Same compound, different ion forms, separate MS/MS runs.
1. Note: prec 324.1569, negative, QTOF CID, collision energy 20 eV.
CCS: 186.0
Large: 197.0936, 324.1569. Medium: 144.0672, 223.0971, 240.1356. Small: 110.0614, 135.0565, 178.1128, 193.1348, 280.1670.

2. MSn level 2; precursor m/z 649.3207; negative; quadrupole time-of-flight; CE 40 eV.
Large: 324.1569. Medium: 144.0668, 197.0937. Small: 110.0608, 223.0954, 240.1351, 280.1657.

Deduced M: 325.1642 from 324.1569 as [M-H]-, 325.1640 from 649.3207 as [2M-H]-.
FORMULA	C15H23N3O5
FRAGMENTS	from the [M-H]- precursor, 280.1670 C14H22N3O3-; 240.1356 C11H18N3O3-; 144.0672 C6H10NO3-
SMILES	CC(C)(C)c1noc(CCC(=O)N2CCOC(CC(=O)O)C2)n1
